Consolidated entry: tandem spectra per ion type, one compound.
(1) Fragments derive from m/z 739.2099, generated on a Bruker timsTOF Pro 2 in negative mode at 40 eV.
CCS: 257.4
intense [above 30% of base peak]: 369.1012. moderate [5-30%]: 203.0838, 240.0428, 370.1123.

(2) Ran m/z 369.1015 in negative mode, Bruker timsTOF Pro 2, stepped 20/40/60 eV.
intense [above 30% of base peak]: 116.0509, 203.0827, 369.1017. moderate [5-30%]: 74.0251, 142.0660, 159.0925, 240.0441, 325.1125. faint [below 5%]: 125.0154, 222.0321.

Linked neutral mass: 370.1086 from 739.2099 as [2M-H]-; 370.1088 from 369.1015 as [M-H]-
Question: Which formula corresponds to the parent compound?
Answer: C20H19ClN2O3
Question: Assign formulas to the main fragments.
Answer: from the [2M-H]- precursor, 369.1012 C20H18ClN2O3-; 240.0428 C11H11ClNO3-
Question: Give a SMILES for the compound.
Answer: O=C(CCc1ccccc1Cl)NC(Cc1c[nH]c2ccccc12)C(=O)O
